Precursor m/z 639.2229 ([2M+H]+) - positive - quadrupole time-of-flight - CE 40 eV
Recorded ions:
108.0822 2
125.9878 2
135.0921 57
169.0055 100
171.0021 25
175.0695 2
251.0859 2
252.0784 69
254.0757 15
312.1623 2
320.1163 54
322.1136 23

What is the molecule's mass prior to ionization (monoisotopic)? 319.1088
Anyone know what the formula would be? C16H18ClN3O2
Key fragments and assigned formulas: 320.1163 C16H19ClN3O2+, 252.0784 C13H15ClNO2+, 169.0055 C8H6ClO2+, 135.0921 C8H11N2+
What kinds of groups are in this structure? amide, methoxy, benzene ring, piperidine, pyrazole, aryl chloride
Any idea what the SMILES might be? COc1cc(C(=O)N2CCCCC2c2cn[nH]c2)ccc1Cl
